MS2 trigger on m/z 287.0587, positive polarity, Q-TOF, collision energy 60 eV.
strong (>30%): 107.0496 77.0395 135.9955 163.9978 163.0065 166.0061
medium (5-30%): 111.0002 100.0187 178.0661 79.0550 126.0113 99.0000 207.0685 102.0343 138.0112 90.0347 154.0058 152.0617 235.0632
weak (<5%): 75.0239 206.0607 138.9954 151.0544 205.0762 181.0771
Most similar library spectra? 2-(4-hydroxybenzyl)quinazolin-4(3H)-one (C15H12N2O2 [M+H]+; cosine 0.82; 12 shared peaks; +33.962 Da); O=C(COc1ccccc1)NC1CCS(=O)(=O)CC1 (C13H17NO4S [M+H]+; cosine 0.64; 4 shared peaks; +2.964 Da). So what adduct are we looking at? [M+H]+. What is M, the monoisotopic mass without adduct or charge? 286.0509. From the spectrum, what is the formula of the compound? C15H11ClN2O2. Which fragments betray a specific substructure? 77.0395 = phenyl. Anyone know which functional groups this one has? phenol; benzene ring; pyrimidine; aryl chloride. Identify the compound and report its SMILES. c12ccc(Cl)cc1c(=O)[nH]c(Cc1cccc(O)c1)n2.
